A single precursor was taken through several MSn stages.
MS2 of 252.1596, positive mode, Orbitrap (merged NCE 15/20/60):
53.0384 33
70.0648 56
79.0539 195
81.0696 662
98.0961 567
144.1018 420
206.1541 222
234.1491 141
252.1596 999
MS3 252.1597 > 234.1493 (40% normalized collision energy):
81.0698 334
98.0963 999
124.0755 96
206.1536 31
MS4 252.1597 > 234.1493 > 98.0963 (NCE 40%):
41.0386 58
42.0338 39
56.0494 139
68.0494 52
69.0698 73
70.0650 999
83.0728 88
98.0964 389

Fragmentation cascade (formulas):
C14H22NO3+ -(H2O)-> C14H20NO2+ -(C8H8O2)-> C6H12N+
1. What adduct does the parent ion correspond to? [M+H]+
2. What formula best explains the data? C14H21NO3
3. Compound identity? 1-(cyclohex-3-ene-1-carbonyl)-3-methylpiperidine-3-carboxylic acid
4. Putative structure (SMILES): CC1(C(=O)O)CCCN(C(=O)C2CC=CCC2)C1
